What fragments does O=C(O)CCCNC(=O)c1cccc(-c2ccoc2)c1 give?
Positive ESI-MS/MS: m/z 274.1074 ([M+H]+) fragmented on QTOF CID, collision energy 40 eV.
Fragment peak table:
89.039 <2>; 115.055 <100>; 143.050 <39>; 171.044 <39>
